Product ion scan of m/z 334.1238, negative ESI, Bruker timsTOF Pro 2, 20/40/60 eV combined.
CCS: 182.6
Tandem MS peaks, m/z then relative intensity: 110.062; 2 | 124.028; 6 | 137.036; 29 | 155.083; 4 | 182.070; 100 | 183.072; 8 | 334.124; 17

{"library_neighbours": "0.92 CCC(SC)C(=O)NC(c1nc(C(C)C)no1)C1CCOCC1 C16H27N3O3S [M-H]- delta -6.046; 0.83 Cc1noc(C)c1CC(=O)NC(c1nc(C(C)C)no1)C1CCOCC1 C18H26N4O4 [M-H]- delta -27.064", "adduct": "[M-H]-", "candidate_formulas": "C16H21N3O3S (+2.1 ppm), C9H15F6N7 (+5.3 ppm), C16H21F4NS (-6.0 ppm), C17H22NO4P (+7.3 ppm), C9H22FN3O9 (-8.7 ppm); 59 CHNOPSFCl formulas within 10 ppm", "formula": "C16H21N3O3S", "fragments": "182.070 C8H10N2O3-; 155.083 C7H11N2O2-; 137.036 C6H5N2O2-; 124.028 C5H4N2O2-", "smiles": "Cc1noc(C(NC(=O)C(C)c2ccsc2)C2CCOCC2)n1", "name": "N-[(3-methyl-1,2,4-oxadiazol-5-yl)(oxan-4-yl)methyl]-2-(thiophen-3-yl)propanamide"}
